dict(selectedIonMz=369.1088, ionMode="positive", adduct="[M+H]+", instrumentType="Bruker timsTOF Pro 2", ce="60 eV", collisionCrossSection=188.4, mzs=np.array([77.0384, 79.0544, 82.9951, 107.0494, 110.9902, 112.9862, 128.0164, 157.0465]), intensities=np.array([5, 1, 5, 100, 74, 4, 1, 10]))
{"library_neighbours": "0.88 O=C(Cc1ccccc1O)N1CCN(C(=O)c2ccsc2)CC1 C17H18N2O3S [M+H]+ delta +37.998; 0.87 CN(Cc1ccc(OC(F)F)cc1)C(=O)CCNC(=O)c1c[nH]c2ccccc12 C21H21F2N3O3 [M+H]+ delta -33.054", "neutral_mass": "368.1006", "formula": "C17H18F2N2O3S", "fragments": "157.0465 C8H7F2O+, 110.9902 C5H3OS+, 107.0494 C7H7O+, 82.9951 C4H3S+, 77.0384 C6H5+", "smiles": "CN(Cc1ccc(OC(F)F)cc1)C(=O)CCNC(=O)c1ccsc1"}
